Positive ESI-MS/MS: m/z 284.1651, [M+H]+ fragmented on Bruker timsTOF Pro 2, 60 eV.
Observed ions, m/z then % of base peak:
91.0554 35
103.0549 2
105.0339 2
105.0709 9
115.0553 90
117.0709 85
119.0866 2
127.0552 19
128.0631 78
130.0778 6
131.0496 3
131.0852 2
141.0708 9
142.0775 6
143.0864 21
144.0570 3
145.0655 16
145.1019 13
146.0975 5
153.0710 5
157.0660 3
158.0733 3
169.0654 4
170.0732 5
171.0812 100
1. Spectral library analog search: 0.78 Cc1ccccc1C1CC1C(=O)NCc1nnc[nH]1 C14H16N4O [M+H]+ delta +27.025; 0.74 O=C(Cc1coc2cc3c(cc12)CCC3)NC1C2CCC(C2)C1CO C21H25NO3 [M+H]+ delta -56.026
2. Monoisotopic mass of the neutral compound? 283.1572
3. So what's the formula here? C18H21NO2
4. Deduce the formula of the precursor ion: C18H22NO2+
5. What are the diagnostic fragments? 91.0554 = benzyl/tropylium
6. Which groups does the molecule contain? amide, benzene ring, furan
7. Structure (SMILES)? O=C(Cc1coc2cc3c(cc12)CCC3)NC1CCCC1
